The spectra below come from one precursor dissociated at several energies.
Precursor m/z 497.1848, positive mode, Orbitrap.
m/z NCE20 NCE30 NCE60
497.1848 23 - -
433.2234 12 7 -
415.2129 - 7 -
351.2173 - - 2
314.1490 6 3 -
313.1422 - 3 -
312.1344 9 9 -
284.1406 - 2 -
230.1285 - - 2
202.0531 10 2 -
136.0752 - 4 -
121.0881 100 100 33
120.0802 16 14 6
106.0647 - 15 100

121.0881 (C8H11N+) rules the low-energy spectrum, and 106.0647 (C7H8N+) rules the high-energy one.
Precursor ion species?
[M+H]+
Peak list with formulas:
121.0881 C8H11N+, 120.0802 C8H10N+, 106.0647 C7H8N+
What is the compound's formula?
C25H28N4O5S
What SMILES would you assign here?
CCCc1nn2c(c1-c1ccc(OC)c(S(=O)(=O)Nc3ccc(CC)cc3)c1)NC(=O)CCC2=O
